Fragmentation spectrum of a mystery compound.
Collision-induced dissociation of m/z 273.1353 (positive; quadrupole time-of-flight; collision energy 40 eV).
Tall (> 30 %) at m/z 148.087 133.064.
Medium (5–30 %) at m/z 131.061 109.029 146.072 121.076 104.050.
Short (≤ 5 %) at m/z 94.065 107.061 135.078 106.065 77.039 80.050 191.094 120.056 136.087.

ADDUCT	[M+H]+
FORMULA	C14H16N4O2
SMILES	Cc1ccoc1C(=O)N1CCCC1c1ccc(N)nn1
